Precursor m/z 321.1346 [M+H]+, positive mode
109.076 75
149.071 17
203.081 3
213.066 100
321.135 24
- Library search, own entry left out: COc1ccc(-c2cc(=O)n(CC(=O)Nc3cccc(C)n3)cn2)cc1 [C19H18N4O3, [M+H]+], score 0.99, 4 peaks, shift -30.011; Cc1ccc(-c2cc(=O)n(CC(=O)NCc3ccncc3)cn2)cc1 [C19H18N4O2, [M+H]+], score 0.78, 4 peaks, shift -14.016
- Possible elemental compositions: C18H16N4O2 (0.0 ppm), C12H23F3O4S (+1.3 ppm), C10H20N6O4S (+2.0 ppm); 27 CHNOPSFCl formulas within 5 ppm
- From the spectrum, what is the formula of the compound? C18H16N4O2
- Product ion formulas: 213.066 C12H9N2O2+; 149.071 C8H9N2O+; 109.076 C6H9N2+
- Structure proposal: Cc1cccnc1NC(=O)Cn1cnc(-c2ccccc2)cc1=O
- Which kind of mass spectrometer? Orbitrap ID-X
- Energy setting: NCE 20
